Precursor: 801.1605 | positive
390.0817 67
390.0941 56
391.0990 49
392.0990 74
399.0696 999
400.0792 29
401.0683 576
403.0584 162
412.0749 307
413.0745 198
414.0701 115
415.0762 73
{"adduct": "[2M+Na]+", "formula": "C20H20ClNO3S", "instrument": "Bruker timsTOF Pro 2", "collision_energy": "20 eV", "ccs": "269.2"}
